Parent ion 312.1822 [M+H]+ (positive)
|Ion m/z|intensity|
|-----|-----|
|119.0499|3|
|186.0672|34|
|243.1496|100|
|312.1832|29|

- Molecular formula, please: C17H21N5O
- Formula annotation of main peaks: 243.1496 C15H19N2O+, 186.0672 C10H8N3O+, 119.0499 C8H7O+
- Which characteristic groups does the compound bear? amide, tertiary amine, benzene ring, piperazine
- Compound: 1-cyclopropyl-4-{2-[(1H-1,2,4-triazol-1-yl)methyl]benzoyl}piperazine
- Predicted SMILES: O=C(c1ccccc1Cn1cncn1)N1CCN(C2CC2)CC1
- Which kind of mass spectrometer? Bruker timsTOF Pro 2
- Which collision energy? 20 eV
- CCS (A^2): 175.5
